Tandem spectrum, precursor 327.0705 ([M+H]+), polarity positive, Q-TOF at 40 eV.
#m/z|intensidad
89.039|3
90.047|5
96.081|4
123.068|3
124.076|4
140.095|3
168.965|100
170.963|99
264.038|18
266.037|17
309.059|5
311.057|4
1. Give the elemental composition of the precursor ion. C14H20BrN2O2+
2. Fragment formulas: 309.059 C14H18BrN2O+, 264.038 C13H15BrN+, 168.965 C7H6Br+, 124.076 C7H10NO+, 90.047 C7H6+
3. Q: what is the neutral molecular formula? C14H19BrN2O2
4. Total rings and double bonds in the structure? 6
5. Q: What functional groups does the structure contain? amide, alcohol, tertiary amine, benzene ring, piperidine, aryl bromide
6. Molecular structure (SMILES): NC(=O)CC1(O)CCCN(Cc2ccccc2Br)C1
